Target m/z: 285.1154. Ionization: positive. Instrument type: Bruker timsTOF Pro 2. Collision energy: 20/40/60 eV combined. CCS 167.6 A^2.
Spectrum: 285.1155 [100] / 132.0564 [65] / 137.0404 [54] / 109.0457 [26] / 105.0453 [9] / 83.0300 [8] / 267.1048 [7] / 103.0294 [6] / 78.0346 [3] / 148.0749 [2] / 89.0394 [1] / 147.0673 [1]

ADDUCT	[M+H]+
DIAGNOSTIC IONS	109.0457 = fluorobenzyl
FORMULA	C15H13FN4O
SMILES	Cc1cccc(C(=O)NCc2nc3cccnc3[nH]2)c1F
